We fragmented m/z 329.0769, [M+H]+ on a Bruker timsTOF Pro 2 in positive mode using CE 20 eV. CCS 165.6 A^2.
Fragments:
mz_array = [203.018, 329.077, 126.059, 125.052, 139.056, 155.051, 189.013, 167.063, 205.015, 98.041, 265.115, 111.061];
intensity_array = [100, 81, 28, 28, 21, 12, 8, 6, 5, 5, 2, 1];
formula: C14H14F2N2O3S
groups: methoxy, aniline nitrogen, sulfonamide, benzene ring, pyridine, aryl fluoride
smiles: COc1ccc(S(=O)(=O)N(C)c2ncccc2F)c(C)c1F
